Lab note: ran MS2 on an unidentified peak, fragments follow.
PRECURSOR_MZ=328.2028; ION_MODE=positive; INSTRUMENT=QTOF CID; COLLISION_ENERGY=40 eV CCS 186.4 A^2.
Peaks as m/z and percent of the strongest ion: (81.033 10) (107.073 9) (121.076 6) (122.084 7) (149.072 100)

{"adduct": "[M+H]+", "formula": "C19H25N3O2", "smiles": "Cc1cnccc1CNC(=O)N(Cc1ccoc1)C1CCCCC1"}
